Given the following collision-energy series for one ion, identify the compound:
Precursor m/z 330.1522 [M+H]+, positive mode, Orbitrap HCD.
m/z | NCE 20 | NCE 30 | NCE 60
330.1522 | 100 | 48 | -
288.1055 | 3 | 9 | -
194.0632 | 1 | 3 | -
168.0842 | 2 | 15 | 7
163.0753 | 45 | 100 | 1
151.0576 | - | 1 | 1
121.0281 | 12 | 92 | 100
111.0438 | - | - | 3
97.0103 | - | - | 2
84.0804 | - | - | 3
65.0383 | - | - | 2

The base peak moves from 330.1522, C19H24NO2S+, at the lowest energy to 121.0281, C7H5O2+, at the highest.
Q: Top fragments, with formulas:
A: 168.0842 C9H14NS+; 163.0753 C10H11O2+; 121.0281 C7H5O2+
Q: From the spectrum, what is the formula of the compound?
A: C19H23NO2S
Q: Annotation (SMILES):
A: CC(C)Oc1ccc(C(=O)N2CCC(c3ccsc3)CC2)cc1
